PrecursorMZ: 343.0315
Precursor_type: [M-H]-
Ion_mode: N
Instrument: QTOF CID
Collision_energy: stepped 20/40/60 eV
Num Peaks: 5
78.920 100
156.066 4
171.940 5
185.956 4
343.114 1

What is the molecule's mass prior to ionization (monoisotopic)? 344.0372
Q: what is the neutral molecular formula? C13H17BrN2O4
Can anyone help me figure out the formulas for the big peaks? 171.940 C5H3BrNO-, 156.066 C7H10NO3-, 78.920 Br-
Proposed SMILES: C1COC(C)C1(O)CNC(=O)Cn1cc(Br)ccc1=O
